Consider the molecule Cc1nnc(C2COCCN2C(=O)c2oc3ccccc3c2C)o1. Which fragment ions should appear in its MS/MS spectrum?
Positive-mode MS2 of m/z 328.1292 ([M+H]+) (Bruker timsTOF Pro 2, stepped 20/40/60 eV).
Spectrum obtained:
s (>30%): 159.045
m (5-30%): 77.039; 103.055; 244.097
w (<5%): 115.055; 131.050; 328.129
